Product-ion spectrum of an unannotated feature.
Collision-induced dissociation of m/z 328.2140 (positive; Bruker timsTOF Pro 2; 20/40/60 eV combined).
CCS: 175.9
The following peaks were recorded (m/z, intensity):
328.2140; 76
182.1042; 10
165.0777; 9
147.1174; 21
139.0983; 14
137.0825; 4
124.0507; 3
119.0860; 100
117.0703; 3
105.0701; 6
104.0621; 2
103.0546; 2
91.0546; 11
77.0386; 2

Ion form [M+H]+; neutral M computed as 328.2140 - 1.0073 = 327.2067.
With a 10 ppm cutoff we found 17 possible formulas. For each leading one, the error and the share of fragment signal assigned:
C15H26FN5O2 -1.0 ppm, 100%
C18H25N5O +2.5 ppm, 100%
C15H29N5OS -7.8 ppm, 100%
Equal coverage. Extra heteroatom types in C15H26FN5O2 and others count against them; C18H25N5O stands (+2.5 ppm, RDBE 9).
Fragment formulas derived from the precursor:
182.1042 C7H12N5O+, loss of C11H14
165.0777 C7H9N4O+, loss of C11H17N
147.1174 C11H15+, loss of C7H11N5O
139.0983 C6H11N4+, loss of C12H15NO
137.0825 C6H9N4+, loss of C12H17NO
119.0860 C9H11+, loss of C9H15N5O
117.0703 C9H9+, loss of C9H17N5O
105.0701 C8H9+, loss of C10H17N5O
91.0546 C7H7+, loss of C11H19N5O; benzyl/tropylium
Portions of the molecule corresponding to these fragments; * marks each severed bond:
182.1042 *NC(=O)N1CCn2nc(C)nc2C1
165.0777 *C(=O)N1CCn2nc(C)nc2C1
147.1174 *C(C)Cc1cc(C)cc(C)c1
139.0983 *N1CCn2nc(C)nc2C1
It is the C18H25N5O compound drawn as Cc1cc(C)cc(CC(C)NC(=O)N2CCn3nc(C)nc3C2)c1.
